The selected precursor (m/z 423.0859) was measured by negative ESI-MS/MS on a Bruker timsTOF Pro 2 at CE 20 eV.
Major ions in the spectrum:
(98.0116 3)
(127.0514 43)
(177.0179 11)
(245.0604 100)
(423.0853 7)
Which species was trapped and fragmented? [M-H]-. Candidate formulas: C15H24ClF3O6S (-0.6 ppm), C19H21FN2O4S2 (+1.2 ppm), C13H14FN10O4P (+2.5 ppm), C14H17ClN10O2S (-3.2 ppm); 276 CHNOPSFCl formulas within 10 ppm. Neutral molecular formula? C19H21FN2O4S2. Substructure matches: amide; sulfone; benzene ring; thiophene; aryl fluoride. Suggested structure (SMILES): C1C(NC(=O)CN(CC)C(=O)c2ccc(-c3ccc(F)cc3)s2)CCS1(=O)=O.
